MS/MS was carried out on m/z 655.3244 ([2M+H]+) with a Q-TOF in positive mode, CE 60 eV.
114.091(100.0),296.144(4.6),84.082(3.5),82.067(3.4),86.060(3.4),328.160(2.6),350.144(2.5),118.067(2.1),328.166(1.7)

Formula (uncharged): C18H21N3O3
Which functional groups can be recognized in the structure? amide; methoxy; tertiary amine; benzene ring; pyrrolidine
Structure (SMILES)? C1c2ccccc2CN1C(=O)c1coc(CN2CCC(OC)C2)n1
